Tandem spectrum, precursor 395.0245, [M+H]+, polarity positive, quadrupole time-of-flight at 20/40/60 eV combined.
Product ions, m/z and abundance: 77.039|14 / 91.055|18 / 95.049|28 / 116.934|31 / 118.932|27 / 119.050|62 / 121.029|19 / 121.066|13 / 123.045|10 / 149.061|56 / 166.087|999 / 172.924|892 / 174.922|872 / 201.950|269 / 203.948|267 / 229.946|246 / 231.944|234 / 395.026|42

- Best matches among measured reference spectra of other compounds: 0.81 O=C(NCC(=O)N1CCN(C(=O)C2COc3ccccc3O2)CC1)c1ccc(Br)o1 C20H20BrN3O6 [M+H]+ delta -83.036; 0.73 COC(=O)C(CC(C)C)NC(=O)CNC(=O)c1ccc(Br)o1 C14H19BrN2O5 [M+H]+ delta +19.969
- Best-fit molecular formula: C16H15BrN2O5
- Annotation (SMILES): O=C(CNC(=O)c1ccc(Br)o1)NCC1COc2ccccc2O1
